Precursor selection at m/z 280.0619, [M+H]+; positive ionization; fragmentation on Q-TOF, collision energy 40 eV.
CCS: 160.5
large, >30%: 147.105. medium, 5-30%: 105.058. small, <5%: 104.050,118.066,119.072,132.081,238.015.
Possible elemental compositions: C11H12F3NO2S (+1.9 ppm), C7H16Cl2FN3O3 (-2.3 ppm), C14H6FN5O (-3.6 ppm); 34 CHNOPSFCl formulas within 10 ppm
From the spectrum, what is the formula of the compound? C11H12F3NO2S
What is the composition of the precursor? C11H13F3NO2S+
Note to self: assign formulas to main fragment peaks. 238.015 C8H7F3NO2S+; 147.105 C10H13N+; 105.058 C7H7N+
For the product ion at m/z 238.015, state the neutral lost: C3H6
Annotation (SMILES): O=S(=O)(c1ccc(N2CCCC2)cc1)C(F)(F)F
